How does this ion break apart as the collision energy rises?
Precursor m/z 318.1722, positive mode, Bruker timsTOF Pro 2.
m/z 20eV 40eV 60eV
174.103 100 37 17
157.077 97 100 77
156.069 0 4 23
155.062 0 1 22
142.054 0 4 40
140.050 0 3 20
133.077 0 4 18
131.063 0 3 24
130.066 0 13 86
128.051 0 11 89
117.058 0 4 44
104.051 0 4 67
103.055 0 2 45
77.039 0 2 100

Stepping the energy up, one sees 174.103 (C10H12N3+) lose its lead to 77.039 (C6H5+).
Precursor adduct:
[M+H]+
Give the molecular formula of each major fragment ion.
174.103 C10H12N3+; 157.077 C10H9N2+; 156.069 C10H8N2+; 155.062 C10H7N2+; 142.054 C9H6N2+; 140.050 C10H6N+; 133.077 C8H9N2+; 130.066 C9H8N+
State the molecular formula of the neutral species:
C19H19N5
Tentative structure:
Cc1cc(C)c(C#N)c(N(C)Cc2cnn(-c3ccccc3)c2)n1
Can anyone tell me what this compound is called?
4,6-dimethyl-2-{methyl[(1-phenyl-1H-pyrazol-4-yl)methyl]amino}pyridine-3-carbonitrile
